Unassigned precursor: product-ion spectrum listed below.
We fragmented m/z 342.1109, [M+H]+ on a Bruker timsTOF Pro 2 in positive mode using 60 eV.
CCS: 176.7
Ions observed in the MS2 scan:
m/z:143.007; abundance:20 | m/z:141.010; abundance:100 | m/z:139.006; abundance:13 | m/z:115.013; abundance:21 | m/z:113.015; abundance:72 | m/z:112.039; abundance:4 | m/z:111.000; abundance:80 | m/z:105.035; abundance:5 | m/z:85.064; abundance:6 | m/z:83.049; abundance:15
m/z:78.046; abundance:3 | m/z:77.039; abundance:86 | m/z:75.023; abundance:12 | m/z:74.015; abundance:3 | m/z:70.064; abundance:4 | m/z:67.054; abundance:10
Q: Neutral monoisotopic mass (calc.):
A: 341.1030
Q: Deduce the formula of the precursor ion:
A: C16H21ClNO5+
Q: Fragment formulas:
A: 141.010 C7H6ClO+, 113.015 C6H6Cl+, 111.000 C6H4Cl+, 85.064 C5H9O+, 83.049 C5H7O+, 77.039 C6H5+, 75.023 C6H3+, 67.054 C5H7+
Q: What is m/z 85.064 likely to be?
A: C5H9O+
Q: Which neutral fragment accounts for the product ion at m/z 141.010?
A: C9H15NO4
Q: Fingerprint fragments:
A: 77.039 = phenyl
Q: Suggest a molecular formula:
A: C16H20ClNO5
Q: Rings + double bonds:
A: 7
Q: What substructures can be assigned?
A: carboxylic acid; amide; benzene ring; aryl chloride
Q: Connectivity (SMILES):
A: O=C(O)CCN(C(=O)COc1ccccc1Cl)C1CCOCC1
